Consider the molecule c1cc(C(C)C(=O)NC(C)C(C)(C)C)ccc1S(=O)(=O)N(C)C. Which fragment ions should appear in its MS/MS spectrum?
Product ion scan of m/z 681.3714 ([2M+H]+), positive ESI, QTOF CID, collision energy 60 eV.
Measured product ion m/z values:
m/z;Abund
341.1889;39
259.0871;4
257.0958;100
232.1704;6
212.0743;2
212.0376;61
169.0317;11
148.0758;30
85.1016;8
CCS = 261.3
